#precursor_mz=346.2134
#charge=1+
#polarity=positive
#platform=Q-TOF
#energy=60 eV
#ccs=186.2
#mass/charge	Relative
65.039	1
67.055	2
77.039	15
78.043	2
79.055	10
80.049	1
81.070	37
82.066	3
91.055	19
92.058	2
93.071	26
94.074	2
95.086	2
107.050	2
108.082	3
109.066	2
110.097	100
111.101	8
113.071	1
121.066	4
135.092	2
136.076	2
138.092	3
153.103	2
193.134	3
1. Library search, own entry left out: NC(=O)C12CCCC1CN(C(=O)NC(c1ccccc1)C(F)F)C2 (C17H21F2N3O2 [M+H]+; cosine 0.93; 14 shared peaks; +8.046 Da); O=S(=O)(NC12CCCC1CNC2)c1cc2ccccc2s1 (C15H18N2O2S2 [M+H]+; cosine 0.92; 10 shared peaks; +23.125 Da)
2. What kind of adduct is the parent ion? [M+H]+
3. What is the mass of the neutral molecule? 345.2052
4. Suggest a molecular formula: C19H27N3O3
5. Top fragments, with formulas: 193.134 C11H17N2O+; 121.066 C8H9O+; 110.097 C7H12N+; 93.071 C7H9+; 91.055 C7H7+; 81.070 C6H9+; 79.055 C6H7+; 77.039 C6H5+
6. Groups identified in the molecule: amide, urea, benzene ring, pyrrolidine
7. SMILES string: Cc1cccc(OCC(C)NC(=O)N2CC3CCCC3(C(N)=O)C2)c1
